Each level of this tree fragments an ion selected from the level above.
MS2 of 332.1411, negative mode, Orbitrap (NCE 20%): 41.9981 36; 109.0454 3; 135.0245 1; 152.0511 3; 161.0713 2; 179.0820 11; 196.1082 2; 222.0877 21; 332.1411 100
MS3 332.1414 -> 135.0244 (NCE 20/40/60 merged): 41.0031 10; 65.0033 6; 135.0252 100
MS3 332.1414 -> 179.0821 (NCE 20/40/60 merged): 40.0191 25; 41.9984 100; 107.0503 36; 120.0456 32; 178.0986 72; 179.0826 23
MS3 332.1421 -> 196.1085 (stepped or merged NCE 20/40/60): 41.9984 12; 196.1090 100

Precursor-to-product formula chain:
C17H19FN3O3- -(C8H8FNO)-> C9H11N2O2-
C17H19FN3O3- -(C8H5FO)-> C9H14N3O2-
Adduct: [M-H]-
Formula: C17H20FN3O3
Smiles: Cc1noc(C2CC(O)C(CNC(=O)Cc3ccc(F)cc3)C2)n1
